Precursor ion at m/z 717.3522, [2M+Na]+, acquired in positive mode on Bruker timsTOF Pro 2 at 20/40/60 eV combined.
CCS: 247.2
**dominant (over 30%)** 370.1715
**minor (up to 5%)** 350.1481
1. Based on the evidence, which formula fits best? C16H24F3N3O2
